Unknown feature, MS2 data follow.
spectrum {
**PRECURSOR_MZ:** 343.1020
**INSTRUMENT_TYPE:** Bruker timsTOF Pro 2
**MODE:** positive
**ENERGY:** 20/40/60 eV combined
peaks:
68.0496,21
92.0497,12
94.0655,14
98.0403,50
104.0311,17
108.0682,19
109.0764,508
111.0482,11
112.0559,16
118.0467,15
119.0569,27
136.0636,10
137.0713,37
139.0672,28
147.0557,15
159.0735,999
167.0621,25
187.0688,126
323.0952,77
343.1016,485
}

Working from [M+H]+: M = 343.1020 - 1.0073 = 342.0947 Da.
Taking C14H13F3N4O3 from the 91 candidates at 10 ppm (+2.2 ppm error, RDBE 9).
My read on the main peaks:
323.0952 C14H13F2N4O3+, loss of hydrogen fluoride (FH)
137.0713 C7H9N2O+, loss of C7H5F3N2O2
109.0764 C6H9N2+, loss of C8H5F3N2O3
98.0403 C5H5FN+, loss of C9H9F2N3O3
The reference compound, Cc1nn(C(F)F)c(C)c1CC(=O)Nc1ccc(F)cc1[N+](=O)[O-], has the formula C14H13F3N4O3.
